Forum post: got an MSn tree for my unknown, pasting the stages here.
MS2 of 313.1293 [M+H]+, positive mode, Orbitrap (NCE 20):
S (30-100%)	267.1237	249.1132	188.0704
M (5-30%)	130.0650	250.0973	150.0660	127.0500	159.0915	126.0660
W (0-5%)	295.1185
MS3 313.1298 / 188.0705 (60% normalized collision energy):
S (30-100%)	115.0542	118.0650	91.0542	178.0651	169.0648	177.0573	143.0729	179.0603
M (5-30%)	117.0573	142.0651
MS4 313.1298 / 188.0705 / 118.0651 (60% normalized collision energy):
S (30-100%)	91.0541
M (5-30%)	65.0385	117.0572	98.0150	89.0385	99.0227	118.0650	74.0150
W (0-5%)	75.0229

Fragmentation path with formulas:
C16H17N4O3+, minus C5H7N3O gives C11H10NO2+, minus C3H2O2 gives C8H8N+
FORMULA	C16H16N4O3
SMILES	Cc1cc(C(=O)NC(Cc2c[nH]c3ccccc23)C(=O)O)n[nH]1
